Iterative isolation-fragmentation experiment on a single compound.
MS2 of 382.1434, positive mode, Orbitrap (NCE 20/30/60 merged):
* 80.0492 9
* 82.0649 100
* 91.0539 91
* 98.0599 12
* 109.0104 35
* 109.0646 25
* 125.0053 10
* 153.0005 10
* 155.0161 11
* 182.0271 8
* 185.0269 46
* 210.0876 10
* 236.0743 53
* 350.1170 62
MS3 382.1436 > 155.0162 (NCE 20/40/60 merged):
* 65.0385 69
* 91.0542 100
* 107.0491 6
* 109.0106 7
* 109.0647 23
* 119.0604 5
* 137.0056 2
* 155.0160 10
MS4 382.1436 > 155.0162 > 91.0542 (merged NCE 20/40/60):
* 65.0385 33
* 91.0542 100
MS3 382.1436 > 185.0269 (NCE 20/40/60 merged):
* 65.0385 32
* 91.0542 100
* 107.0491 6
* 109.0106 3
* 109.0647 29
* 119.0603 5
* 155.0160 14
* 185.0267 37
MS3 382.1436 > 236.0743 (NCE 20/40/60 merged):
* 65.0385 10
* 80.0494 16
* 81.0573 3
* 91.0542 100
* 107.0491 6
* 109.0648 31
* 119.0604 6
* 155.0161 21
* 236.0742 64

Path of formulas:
C17H24N3O5S+ -(C10H17N3O3)-> C7H7O2S+ -(O2S)-> C7H7+
C17H24N3O5S+ -(C9H15N3O2)-> C8H9O3S+
C17H24N3O5S+ -(C5H10N2O3)-> C12H14NO2S+
Q: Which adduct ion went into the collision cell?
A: [M+H]+
Q: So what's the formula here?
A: C17H23N3O5S
Q: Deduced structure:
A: COCc1ccccc1S(=O)(=O)N1CCC(C2(C)NC(=O)NC2=O)CC1
